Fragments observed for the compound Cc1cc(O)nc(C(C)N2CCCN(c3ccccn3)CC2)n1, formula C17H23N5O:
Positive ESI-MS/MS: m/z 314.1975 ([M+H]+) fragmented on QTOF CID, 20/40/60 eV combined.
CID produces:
[78.0343:147] <C5H4N+> / [84.0814:108] <C5H10N+> / [107.0608:314] <C6H7N2+> / [110.0968:58] <C7H12N+> / [119.0609:33] <C7H7N2+> / [121.0764:151] <C7H9N2+> / [132.0684:35] <C8H8N2+> / [133.0763:113] <C8H9N2+> / [135.0920:545] <C8H11N2+> / [137.0712:53] <C7H9N2O+> / [147.0920:517] <C9H11N2+> / [161.1077:114] <C10H13N2+> / [192.1137:75] <C10H14N3O+> / [194.1293:90] <C10H16N3O+> / [204.1501:999] <C12H18N3+> / [314.1982:428] <C17H24N5O+>
CCS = 169.8
